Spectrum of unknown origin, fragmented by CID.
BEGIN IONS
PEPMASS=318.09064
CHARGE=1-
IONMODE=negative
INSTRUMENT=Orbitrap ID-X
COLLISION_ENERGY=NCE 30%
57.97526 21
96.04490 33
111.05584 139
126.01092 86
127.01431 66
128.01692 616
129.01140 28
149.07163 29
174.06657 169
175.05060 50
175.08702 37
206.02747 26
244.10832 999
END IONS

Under [M-H]-, neutral M equals 318.09064 + 1.0073 = 319.0979 Da.
5 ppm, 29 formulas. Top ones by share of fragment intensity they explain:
C9H18N7O2PS -0.4 ppm, 97%
C10H18ClN7OS -0.9 ppm, 97%
C15H17N3O3S -3.6 ppm, 99%
Of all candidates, C15H17N3O3S explains the product ions best (-3.6 ppm, RDBE 9).
Candidate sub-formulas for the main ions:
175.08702 C10H11N2O-, loss of C5H5NO2S
175.05060 C9H7N2O2-, loss of C6H9NOS
128.01692 C5H6NOS-, loss of C10H10N2O2
96.04490 C5H6NO-, loss of C10H10N2O2S
Matched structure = N-[4-(acetylamino)phenyl]-2-[(4,5-dimethyl-1,3-oxazol-2-yl)sulfanyl]acetamide, C15H17N3O3S, N(C(=O)CSc1nc(C)c(C)o1)c1ccc(NC(C)=O)cc1
